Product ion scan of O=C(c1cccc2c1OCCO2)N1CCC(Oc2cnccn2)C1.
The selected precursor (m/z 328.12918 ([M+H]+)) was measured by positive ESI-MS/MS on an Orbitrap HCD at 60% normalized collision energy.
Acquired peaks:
79.05390[0.06](C6H7+) 107.01247[0.13](C6H3O2+) 107.04886[0.11](C7H7O+) 121.02818[0.04](C7H5O2+) 135.04387[0.03](C8H7O2+) 163.03886[1.00](C9H7O3+)
